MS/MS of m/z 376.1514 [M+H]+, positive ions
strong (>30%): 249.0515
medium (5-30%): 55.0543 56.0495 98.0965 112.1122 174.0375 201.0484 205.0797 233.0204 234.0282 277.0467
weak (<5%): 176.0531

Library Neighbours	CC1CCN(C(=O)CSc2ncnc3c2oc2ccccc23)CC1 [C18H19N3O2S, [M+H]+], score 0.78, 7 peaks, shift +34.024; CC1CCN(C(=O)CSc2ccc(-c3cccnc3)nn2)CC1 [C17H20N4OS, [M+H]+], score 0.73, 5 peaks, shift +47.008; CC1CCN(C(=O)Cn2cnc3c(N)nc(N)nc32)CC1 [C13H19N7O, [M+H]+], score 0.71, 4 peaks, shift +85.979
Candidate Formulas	C11H27ClFN7S2 (-0.2 ppm), C12H27Cl2N5O4 (+0.3 ppm), C19H25N3OS2 (+0.6 ppm), C15H25ClF3NO4 (+4.5 ppm); 45 CHNOPSFCl formulas within 5 ppm
Formula	C19H25N3OS2
Smiles	CC1CCN(C(=O)CSc2ncnc3sc4c(c23)CCC(C)C4)CC1
Instrument	Orbitrap ID-X
Collision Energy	60% (normalized)
